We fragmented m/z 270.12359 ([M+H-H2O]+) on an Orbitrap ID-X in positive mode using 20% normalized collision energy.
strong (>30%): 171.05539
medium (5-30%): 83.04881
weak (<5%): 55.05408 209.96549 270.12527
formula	C15H17N3O3
fragments	171.05539 C10H7N2O+, 83.04881 C5H7O+, 55.05408 C4H7+
groups	carboxylic acid; amide; benzene ring; pyrazole
smiles	CC(NC(=O)c1ccc(-n2cccn2)cc1)C(C)C(=O)O
